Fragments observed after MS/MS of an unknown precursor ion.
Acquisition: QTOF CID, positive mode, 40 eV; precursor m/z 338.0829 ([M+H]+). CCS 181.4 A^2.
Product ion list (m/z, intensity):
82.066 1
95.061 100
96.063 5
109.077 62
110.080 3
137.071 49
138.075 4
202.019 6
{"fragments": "202.019 C9H10Cl2N+; 137.071 C7H9N2O+; 109.077 C6H9N2+; 95.061 C5H7N2+", "formula": "C16H17Cl2N3O", "smiles": "Cn1ccc(CCC(=O)N2CCc3c(Cl)cc(Cl)cc3C2)n1"}
